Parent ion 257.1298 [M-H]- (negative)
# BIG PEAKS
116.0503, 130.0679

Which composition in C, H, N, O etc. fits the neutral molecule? C15H18N2O2. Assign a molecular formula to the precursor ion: C15H17N2O2-. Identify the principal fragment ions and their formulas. 130.0679 C9H8N-; 116.0503 C8H6N-. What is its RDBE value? 8. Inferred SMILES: Cc1ccc(CN2CCCC2(C)C(=O)O)cc1C#N. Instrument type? Bruker timsTOF Pro 2. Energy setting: 40 eV. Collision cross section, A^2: 168.4.
